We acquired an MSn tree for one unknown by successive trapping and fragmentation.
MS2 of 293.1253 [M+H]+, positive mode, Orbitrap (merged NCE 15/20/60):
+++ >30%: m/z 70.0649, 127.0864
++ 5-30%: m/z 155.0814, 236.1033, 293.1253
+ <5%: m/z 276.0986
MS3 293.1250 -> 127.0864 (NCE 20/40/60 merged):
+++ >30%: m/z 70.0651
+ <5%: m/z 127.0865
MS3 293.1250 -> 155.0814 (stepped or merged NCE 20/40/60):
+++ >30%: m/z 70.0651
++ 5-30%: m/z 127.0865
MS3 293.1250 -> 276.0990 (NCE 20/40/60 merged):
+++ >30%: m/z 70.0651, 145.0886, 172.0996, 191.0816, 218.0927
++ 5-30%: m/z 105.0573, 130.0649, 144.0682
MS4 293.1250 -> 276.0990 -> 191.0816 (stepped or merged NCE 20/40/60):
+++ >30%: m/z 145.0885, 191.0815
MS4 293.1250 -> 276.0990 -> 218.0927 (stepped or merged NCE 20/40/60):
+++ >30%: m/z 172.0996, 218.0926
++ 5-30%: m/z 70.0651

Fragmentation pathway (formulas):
C13H17N4O4+ -(C7H6N2O3)-> C6H11N2O+
C13H17N4O4+ -(C6H6N2O2)-> C7H11N2O2+
C13H17N4O4+ -(H3N)-> C13H14N3O4+ -(C3H3NO2)-> C10H11N2O2+
C13H17N4O4+ -(H3N)-> C13H14N3O4+ -(C2H2O2)-> C11H12N3O2+
1. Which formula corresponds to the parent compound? C13H16N4O4
2. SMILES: NCC(=O)N1CCCC1C(=O)Nc1ccc([N+](=O)[O-])cc1
3. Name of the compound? Glycyl-N-(4-nitrophenyl)-L-prolinamide
